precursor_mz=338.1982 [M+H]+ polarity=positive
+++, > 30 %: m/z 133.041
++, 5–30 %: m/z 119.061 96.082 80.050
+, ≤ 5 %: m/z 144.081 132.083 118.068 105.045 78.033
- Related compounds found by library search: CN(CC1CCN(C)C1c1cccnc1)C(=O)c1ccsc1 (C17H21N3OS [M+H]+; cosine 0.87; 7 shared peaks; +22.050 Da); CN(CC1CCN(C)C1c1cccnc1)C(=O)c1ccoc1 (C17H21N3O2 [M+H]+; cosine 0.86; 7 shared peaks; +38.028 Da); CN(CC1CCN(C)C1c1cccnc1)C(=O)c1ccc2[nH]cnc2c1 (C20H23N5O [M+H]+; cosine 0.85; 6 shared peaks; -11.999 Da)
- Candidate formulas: C19H23N5O (+2.0 ppm), C18H28ClN3O (-3.5 ppm), C18H27NO5 (+5.9 ppm); 23 CHNOPSFCl formulas within 10 ppm
- Elemental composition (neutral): C19H23N5O
- Elucidated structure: CN(CC1CCN(C)C1c1cccnc1)C(=O)c1cc(C#N)cn1C
- Compound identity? 4-cyano-N,1-dimethyl-N-{[(2R,3S)-1-methyl-2-(pyridin-3-yl)pyrrolidin-3-yl]methyl}-1H-pyrrole-2-carboxamide
- Which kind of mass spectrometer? Bruker timsTOF Pro 2
- Collision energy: 40 eV
- CCS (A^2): 187.5
